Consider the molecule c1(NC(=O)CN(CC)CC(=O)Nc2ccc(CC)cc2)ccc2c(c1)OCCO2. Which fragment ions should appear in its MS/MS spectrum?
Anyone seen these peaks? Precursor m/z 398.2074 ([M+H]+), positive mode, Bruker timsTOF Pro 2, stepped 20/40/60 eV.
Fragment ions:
over 30%: 134.097 [C9H12N+],164.071 [C9H10NO2+],219.150 [C13H19N2O+],249.124 [C13H17N2O3+] | 5 to 30%: 136.049,398.208 [C22H28N3O4+] | up to 5%: 106.065 [C7H8N+],119.073 [C8H9N+]
